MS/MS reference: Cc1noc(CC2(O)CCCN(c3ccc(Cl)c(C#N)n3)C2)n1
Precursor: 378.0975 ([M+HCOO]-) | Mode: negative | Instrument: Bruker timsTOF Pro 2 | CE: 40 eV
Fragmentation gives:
# m/z (Th),RelativeIntensity,assignment
81.034,3,C5H5O-
108.045,100,C6H6NO-
134.050,4,
149.071,6,C8H9N2O-
152.001,3,C6H3ClN3-
178.016,3,C8H5ClN3-
198.068,3,C11H8N3O-
234.044,17,C11H9ClN3O-
244.069,2,
259.048,3,
299.060,2,
314.080,3,C15H13ClN5O-
CCS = 188.9
